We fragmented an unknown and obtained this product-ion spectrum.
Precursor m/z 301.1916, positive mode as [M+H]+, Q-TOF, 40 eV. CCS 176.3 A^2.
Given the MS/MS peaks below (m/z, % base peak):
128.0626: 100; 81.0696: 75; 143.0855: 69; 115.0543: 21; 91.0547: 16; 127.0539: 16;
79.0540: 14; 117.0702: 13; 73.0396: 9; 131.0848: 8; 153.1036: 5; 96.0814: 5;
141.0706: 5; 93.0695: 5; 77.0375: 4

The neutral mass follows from [M+H]+ as 301.1916 - 1.0073 = 300.1843 Da.
Formula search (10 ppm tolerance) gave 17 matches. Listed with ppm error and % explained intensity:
C11H24N8S -0.5 ppm, 42%
C18H24N2O2 +1.8 ppm, 100%
C11H21FN8O +7.0 ppm, 70%
Preferred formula C18H24N2O2 -- +1.8 ppm, RDBE 8, strongest fragment support.
Formulas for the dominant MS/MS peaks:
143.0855 C11H11+, loss of C7H14N2O2
128.0626 C10H8+, loss of C8H17N2O2
127.0539 C10H7+, loss of C8H18N2O2
117.0702 C9H9+, loss of C9H16N2O2
115.0543 C9H7+, loss of C9H18N2O2
91.0547 C7H7+, loss of C11H18N2O2; benzyl/tropylium
81.0696 C6H9+, loss of C12H16N2O2
79.0540 C6H7+, loss of C12H18N2O2
73.0396 C2H5N2O+, loss of C16H20O
We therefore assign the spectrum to O=C(NCC1CCOC1c1ccccc1)NC1C=CCCC1, a compound of formula C18H24N2O2.
